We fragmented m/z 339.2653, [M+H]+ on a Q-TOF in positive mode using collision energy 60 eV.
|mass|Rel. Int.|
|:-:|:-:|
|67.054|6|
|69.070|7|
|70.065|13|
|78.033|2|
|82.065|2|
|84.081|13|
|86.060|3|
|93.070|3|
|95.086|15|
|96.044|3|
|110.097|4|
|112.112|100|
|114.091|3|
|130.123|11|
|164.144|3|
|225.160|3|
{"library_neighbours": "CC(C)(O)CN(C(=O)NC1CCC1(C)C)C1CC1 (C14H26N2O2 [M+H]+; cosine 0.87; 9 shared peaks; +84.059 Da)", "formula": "C19H34N2O3", "fragments": "130.123 C7H16NO+; 112.112 C7H14N+; 110.097 C7H12N+; 95.086 C7H11+; 84.081 C5H10N+; 70.065 C4H8N+; 69.070 C5H9+; 67.054 C5H7+", "smiles": "C1CCN(CCOC2CCN(C(=O)C(O)C3CCCCC3)C2)CC1", "name": "2-cyclohexyl-2-hydroxy-1-{3-[2-(piperidin-1-yl)ethoxy]pyrrolidin-1-yl}ethan-1-one"}
